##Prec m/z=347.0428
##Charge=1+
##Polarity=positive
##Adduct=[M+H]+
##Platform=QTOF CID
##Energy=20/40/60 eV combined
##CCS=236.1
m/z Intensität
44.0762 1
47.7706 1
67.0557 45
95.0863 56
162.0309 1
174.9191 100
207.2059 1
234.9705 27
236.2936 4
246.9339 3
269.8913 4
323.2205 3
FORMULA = C13H19BrN2O2S
SMILES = CC1(C)CC(NC(=O)NCc2ccc(Br)s2)CCO1
